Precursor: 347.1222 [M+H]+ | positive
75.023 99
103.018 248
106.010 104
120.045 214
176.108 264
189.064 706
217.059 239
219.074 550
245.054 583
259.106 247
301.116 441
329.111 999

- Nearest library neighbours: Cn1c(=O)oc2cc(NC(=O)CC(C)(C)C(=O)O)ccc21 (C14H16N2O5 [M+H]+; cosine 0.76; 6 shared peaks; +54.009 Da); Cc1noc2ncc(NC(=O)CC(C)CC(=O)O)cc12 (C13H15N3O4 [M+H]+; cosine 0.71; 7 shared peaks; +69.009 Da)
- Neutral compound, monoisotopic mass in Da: 346.1140
- Based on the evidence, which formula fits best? C15H17F3N2O4
- Label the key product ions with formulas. 329.111 C15H16F3N2O3+; 301.116 C14H16F3N2O2+; 245.054 C10H8F3N2O2+; 219.074 C9H10F3N2O+; 189.064 C8H8F3N2+
- Which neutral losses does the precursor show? H2O (water) to 329.111; CH2O2 (formic acid (or H2O + CO)) to 301.116
- Which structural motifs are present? carboxylic acid; amide; benzene ring; trifluoromethyl
- SMILES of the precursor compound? CC(C)(CC(=O)Nc1ccc(C(=O)NCC(F)(F)F)cc1)C(=O)O
- MS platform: Bruker timsTOF Pro 2
- Collision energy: 20/40/60 eV combined
- CCS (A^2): 186.2
